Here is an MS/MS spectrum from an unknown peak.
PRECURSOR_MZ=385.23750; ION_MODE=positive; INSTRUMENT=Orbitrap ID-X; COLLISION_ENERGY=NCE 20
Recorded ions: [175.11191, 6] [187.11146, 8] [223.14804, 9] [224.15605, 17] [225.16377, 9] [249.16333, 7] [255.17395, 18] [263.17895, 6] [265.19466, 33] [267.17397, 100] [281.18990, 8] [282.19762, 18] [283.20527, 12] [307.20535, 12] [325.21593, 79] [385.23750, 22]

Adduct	[M+H]+
Neutral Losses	C2H4O2 (acetic acid) to 325.21593
Formula	C24H32O4
Smiles	CC(=O)OC1(C(C)=O)CCC2C3C=C(C)C4=CC(=O)CCC4(C)C3CCC21C
Name	Megestrol acetate
